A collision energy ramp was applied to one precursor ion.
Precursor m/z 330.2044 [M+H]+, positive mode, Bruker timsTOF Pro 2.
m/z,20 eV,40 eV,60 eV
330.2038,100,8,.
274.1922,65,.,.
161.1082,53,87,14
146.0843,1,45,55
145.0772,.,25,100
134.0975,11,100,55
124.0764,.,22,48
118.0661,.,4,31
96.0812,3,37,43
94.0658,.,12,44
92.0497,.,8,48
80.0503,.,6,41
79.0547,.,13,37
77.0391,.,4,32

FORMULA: C16H23N7O
SMILES: C1(CC(=O)NCC2CC(C)N(c3ccc4nnnn4n3)C2)CCC1
